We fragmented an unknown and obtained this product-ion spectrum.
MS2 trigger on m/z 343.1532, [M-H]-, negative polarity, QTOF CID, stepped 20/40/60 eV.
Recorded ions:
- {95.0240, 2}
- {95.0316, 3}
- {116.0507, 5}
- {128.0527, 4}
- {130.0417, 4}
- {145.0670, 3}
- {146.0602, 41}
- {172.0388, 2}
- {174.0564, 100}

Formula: C16H20N6O3
Smiles: CN(C)C(=O)Cn1cnc(NC(=O)NC2c3ccccc3CC2O)n1
